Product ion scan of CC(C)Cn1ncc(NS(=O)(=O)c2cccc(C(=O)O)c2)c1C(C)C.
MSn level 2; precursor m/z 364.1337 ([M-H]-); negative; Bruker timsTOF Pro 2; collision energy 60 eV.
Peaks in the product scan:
Tall (over 30%): [123.080]
Medium (5 to 30%): [63.962; 76.031; 120.022; 139.993; 141.002]
Short (up to 5%): [92.026; 121.029]
